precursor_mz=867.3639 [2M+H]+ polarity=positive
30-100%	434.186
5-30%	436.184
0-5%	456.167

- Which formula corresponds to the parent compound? C20H27N5O4S
- MS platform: Bruker timsTOF Pro 2
- Energy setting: 40 eV
- CCS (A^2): 283.1
